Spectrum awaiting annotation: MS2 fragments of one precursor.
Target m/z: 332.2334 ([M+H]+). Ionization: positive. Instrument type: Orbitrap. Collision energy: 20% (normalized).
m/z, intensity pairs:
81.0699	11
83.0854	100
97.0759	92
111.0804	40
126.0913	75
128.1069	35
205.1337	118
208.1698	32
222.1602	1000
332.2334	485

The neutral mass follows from [M+H]+ as 332.2334 - 1.0073 = 331.2261 Da.
Exam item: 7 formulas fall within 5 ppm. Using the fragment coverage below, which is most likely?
C19H29N3O2 +0.4 ppm, 100%
C9H27F2N9O2 +1.6 ppm, 69%
C16H30FN3O3 -3.0 ppm, 26%
C14H30ClN7 +3.0 ppm, 88%
C17H34NO3P -4.5 ppm, 19%
Annotation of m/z 126.0913 as C7H12NO+ requires C19H29N3O2; C14H30ClN7 cannot supply it.
Final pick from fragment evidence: C19H29N3O2, at +0.4 ppm, RDBE 7.
Identify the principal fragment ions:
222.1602 C12H20N3O+, loss of C7H10O
205.1337 C12H17N2O+, loss of C7H13NO
126.0913 C7H12NO+, loss of C12H18N2O
97.0759 C5H9N2+, loss of C14H21NO2
83.0854 C6H11+, loss of C13H19N3O2
Explained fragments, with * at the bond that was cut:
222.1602 *NC1CCC(c2nc(CC3CC3)no2)CC1
205.1337 *C1CCC(c2nc(CC3CC3)no2)CC1
126.0913 *NC(=O)CC1CCCC1
83.0854 *CC1CCCC1
The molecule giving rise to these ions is O=C(CC1CCCC1)NC1CCC(c2nc(CC3CC3)no2)CC1 (C19H29N3O2).
